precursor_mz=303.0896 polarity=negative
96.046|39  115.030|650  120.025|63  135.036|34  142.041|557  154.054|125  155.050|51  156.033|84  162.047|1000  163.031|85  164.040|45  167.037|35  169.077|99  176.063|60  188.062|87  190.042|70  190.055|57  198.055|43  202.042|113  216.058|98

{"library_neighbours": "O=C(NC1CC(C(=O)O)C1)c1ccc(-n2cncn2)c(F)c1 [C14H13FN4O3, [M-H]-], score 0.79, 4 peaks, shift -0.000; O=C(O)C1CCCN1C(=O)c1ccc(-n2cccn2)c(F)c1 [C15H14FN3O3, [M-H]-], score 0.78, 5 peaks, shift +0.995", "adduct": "[M-H]-", "neutral_mass": "304.0972", "candidate_formulas": "C14H13FN4O3 (-1.0 ppm), C13H21Cl2F3 (-1.2 ppm), C9H13F5N4O2 (+3.3 ppm), C7H19ClFN6O2P (-3.6 ppm), C12H12F4N4O (+7.1 ppm); 52 CHNOPSFCl formulas within 10 ppm", "formula": "C14H13FN4O3", "smiles": "O=C(O)CN(C(=O)c1ccc(-n2cncn2)c(F)c1)C1CC1", "instrument": "Bruker timsTOF Pro 2", "collision_energy": "40 eV", "ccs": "171.7"}
